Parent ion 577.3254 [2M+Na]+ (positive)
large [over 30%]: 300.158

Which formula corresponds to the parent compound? C16H23NO3. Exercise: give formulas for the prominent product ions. 300.158 C16H23NNaO3+. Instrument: Bruker timsTOF Pro 2. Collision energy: 20 eV. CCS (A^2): 242.2.
